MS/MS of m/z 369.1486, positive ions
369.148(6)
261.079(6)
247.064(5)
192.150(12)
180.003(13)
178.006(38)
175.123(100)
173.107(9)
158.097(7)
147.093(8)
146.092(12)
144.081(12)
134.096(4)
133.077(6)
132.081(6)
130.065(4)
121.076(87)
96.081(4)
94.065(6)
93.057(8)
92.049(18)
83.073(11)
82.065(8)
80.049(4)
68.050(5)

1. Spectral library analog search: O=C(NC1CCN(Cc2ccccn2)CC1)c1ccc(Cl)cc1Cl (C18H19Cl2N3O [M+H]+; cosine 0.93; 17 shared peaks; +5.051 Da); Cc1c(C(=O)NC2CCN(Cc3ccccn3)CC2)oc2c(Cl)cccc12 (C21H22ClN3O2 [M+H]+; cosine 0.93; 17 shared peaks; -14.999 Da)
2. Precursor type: [M+H]+
3. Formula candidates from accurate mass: C20H21ClN4O (+2.5 ppm), C11H25N6O4PS (+4.8 ppm), C23H17FN4 (-6.5 ppm), C13H17F5N6O (+7.9 ppm); 98 CHNOPSFCl formulas within 10 ppm
4. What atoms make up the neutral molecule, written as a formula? C20H21ClN4O
5. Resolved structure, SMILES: c1cccc(CN2CCC(NC(=O)c3[nH]c4ccccc4c3Cl)CC2)n1
6. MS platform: Bruker timsTOF Pro 2
7. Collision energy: 40 eV
8. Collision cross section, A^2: 193.0
